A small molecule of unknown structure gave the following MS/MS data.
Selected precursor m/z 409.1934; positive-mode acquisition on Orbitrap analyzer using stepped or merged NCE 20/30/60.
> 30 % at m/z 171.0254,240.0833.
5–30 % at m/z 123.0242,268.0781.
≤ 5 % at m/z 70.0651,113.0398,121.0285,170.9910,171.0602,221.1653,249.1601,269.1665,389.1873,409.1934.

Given [M+H]+, one obtains M = 409.1934 - 1.0073 = 408.1861 Da.
Considering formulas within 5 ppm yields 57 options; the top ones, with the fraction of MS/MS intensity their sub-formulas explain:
C21H26F2N2O4 +0.1 ppm, 100%
C17H31ClFN4O2P +1.0 ppm, 99%
C17H25FN8OS +1.3 ppm, 100%
C14H26F2N8O2S -1.5 ppm, 100%
C15H27F2N6O3P +2.7 ppm, 88%
Parsimony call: C21H26F2N2O4 (+0.1 ppm, RDBE 9) beats C17H25FN8OS, which covers the fragments equally but needs more heteroatom kinds.
How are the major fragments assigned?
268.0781 C13H12F2NO3+, loss of C8H15NO
240.0833 C12H12F2NO2+, loss of C9H15NO2
171.0254 C8H5F2O2+, loss of C13H22N2O2
123.0242 C7H4FO+, loss of C14H23FN2O3
So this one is 1-[2-(difluoromethoxy)benzoyl]-2-[3-(oxan-4-yl)azetidine-1-carbonyl]pyrrolidine, C21H26F2N2O4, with SMILES O=C(C1CCCN1C(=O)c1ccccc1OC(F)F)N1CC(C2CCOCC2)C1.
